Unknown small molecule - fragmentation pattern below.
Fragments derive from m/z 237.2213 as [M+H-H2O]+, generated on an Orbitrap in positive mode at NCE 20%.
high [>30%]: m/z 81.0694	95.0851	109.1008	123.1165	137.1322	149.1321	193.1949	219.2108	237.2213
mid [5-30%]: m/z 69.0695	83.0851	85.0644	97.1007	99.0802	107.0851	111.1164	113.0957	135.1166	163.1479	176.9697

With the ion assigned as [M+H-H2O]+, the free molecule has mass 237.2213 + 17.0033 = 254.2246.
Note: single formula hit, C16H30O2, err 0.0 ppm, RDBE 2 (window 5 ppm).
Subformula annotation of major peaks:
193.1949 C14H25+, loss of C2H4O
137.1322 C10H17+, loss of C6H12O
123.1165 C9H15+, loss of C7H14O
109.1008 C8H13+, loss of C8H16O
95.0851 C7H11+, loss of C9H18O
Substructures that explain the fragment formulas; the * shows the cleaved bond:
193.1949 *C1C(*)(C)CCC2C(C)(C)CCCC12C
137.1322 *CC1C(*)(C)CCCC1(C)C
123.1165 *C1C(*)(C)CCCC1(C)C
This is Ambroxdiol (C16H30O2): CC1(C)CCCC2(C)C1CCC(C)(O)C2CCO
Based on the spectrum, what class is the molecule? Organooxygen compounds
